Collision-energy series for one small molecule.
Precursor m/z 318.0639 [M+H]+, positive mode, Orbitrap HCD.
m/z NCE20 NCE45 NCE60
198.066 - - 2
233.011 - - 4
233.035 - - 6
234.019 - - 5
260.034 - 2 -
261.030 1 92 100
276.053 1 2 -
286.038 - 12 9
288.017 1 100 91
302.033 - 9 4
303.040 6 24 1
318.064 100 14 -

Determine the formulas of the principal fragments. 303.040 C14H10ClN3O3+; 288.017 C13H7ClN3O3+; 286.038 C14H9ClN3O2+. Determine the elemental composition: C15H12ClN3O3. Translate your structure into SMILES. COc1c(Cl)cc(-c2nc3ncccc3o2)cc1NC(C)=O.
